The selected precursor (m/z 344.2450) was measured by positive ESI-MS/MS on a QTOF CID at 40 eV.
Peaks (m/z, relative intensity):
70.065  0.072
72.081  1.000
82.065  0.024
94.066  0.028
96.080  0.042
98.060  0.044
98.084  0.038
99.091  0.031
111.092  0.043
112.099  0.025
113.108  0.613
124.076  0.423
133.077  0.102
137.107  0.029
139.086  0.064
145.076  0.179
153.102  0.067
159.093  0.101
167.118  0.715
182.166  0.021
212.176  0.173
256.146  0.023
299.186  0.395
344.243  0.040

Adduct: [M+H]+
Formula: C19H29N5O
Smiles: Cc1nc2ccccc2n1CCC(=O)N1CCN(CCN(C)C)CC1
Name: 1-{4-[2-(dimethylamino)ethyl]piperazin-1-yl}-3-(2-methyl-1H-1,3-benzodiazol-1-yl)propan-1-one
